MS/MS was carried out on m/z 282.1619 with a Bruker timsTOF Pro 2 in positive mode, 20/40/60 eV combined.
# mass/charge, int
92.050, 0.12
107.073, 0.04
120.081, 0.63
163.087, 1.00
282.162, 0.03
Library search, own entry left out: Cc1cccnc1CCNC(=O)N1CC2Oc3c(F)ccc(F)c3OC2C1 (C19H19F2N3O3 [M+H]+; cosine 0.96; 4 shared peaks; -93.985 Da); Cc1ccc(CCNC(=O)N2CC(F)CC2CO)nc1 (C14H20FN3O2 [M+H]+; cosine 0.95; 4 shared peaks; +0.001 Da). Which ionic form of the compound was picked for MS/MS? [M+H]+. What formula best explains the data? C14H20FN3O2. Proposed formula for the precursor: C14H21FN3O2+. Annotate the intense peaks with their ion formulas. 163.087 C9H11N2O+, 120.081 C8H10N+, 107.073 C7H9N+, 92.050 C6H6N+. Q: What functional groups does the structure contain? alcohol; urea; pyridine; pyrrolidine. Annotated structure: Cc1cccnc1CCNC(=O)N1CC(F)CC1CO. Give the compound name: 4-fluoro-2-(hydroxymethyl)-N-[2-(3-methylpyridin-2-yl)ethyl]pyrrolidine-1-carboxamide.
